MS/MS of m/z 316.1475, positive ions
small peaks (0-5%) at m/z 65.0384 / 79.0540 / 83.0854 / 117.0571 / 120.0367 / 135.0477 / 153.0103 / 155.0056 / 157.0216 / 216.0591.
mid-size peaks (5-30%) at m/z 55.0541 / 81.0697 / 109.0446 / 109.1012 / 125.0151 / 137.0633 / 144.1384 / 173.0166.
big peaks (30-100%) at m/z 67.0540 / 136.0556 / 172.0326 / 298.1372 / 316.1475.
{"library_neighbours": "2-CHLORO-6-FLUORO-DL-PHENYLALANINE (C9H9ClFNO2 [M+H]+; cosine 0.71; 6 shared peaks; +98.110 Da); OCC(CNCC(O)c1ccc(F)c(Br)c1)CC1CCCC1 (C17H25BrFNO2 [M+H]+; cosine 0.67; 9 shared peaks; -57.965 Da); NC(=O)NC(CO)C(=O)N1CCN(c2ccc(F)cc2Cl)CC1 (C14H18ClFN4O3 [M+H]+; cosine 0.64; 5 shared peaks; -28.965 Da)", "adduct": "[M+H]+", "formula": "C16H23ClFNO2", "fragments": "298.1372 C16H22ClFNO+; 172.0326 C8H8ClFN+; 136.0556 C8H7FN+", "neutral_losses": "H2O (water) to 298.1372", "diagnostic_ions": "125.0151 = chlorobenzyl, 109.0446 = fluorobenzyl", "rdbe": "5", "smiles": "OCC(NCC(O)c1ccc(F)cc1Cl)C1CCCCC1", "instrument": "Orbitrap ID-X", "collision_energy": "stepped or merged NCE 20/30/60"}
